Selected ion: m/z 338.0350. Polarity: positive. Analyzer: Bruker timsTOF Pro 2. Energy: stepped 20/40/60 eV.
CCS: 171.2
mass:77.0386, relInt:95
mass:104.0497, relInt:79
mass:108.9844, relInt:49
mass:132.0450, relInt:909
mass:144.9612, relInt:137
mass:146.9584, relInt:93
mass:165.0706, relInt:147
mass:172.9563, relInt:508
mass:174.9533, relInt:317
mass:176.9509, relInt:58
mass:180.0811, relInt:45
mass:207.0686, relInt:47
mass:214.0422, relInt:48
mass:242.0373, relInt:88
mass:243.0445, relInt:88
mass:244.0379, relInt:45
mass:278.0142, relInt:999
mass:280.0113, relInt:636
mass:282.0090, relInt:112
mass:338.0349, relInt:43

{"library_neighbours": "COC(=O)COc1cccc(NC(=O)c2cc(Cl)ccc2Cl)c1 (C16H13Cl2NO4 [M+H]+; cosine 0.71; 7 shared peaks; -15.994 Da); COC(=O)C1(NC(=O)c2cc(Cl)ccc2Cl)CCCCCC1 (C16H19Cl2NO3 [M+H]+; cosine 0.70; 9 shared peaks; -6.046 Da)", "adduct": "[M+H]+", "candidate_formulas": "C16H13Cl2NO3 (+1.4 ppm), C10H15Cl2F2NO5 (-5.4 ppm), C15H10ClF2N3S (+7.5 ppm), C9H12ClN5O5S (+8.8 ppm); 107 CHNOPSFCl formulas within 10 ppm", "formula": "C16H13Cl2NO3", "precursor_ion": "C16H14Cl2NO3+", "diagnostic_ions": "77.0386 = phenyl", "groups": "ester; amide; methoxy; benzene ring; aryl chloride", "smiles": "COC(=O)Cc1cccc(NC(=O)c2c(Cl)cccc2Cl)c1"}
